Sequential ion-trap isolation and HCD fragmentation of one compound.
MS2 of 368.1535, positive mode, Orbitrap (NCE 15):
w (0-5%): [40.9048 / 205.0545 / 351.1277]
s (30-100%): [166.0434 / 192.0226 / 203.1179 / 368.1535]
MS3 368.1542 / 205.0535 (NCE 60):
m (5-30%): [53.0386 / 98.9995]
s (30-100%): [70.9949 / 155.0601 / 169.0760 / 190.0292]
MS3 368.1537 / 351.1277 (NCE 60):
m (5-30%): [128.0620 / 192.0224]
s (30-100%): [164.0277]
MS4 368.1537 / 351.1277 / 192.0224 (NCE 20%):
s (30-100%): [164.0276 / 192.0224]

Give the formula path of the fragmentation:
C19H22N5OS+, minus C10H13NO gives C9H9N4S+
C19H22N5OS+, minus H3N gives C19H19N4OS+, minus C11H13N gives C8H6N3OS+
- Which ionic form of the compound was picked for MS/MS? [M+H]+
- What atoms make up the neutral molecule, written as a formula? C19H21N5OS
- 2D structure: Cn1cc(-c2ncc(C(=O)N3CC(CN)C(c4ccccc4)C3)s2)cn1
